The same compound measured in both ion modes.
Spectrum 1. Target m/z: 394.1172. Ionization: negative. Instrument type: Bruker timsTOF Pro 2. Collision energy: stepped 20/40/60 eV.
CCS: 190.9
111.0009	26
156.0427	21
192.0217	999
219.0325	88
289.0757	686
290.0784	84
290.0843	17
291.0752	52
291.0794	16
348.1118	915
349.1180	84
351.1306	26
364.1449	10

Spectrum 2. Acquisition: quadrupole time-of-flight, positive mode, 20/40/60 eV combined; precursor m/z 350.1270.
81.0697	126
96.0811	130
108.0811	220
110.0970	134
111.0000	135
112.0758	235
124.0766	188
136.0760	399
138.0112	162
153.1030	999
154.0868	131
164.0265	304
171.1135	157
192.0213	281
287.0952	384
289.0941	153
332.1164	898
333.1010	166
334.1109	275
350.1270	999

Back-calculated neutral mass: 349.1190 from 394.1172 as [M+HCOO]-; 349.1197 from 350.1270 as [M+H]+.
1. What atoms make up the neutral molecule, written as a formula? C17H20ClN3O3
2. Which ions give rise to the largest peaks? from the [M+HCOO]- precursor, 348.1118 C17H19ClN3O3-, 289.0757 C15H14ClN2O2-, 219.0325 C11H8ClN2O-, 192.0217 C10H7ClNO-
3. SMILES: NC(=O)CC1(O)CCCN(Cc2cc(-c3ccc(Cl)cc3)no2)C1
